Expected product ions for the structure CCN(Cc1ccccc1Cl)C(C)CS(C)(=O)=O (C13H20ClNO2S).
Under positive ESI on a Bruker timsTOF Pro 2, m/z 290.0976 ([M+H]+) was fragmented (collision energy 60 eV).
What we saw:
S, over 30%	89.039; 125.016
M, 5 to 30%	90.047; 99.000
